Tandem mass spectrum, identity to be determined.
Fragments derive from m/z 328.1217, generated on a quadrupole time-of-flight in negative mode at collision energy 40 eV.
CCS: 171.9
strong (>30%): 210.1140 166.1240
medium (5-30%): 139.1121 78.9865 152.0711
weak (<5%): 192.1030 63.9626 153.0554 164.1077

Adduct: [M-H]-
Formula: C15H23NO5S
Smiles: C=CCN(C(=O)C1CCC(C(=O)O)CC1)C1CCS(=O)(=O)C1
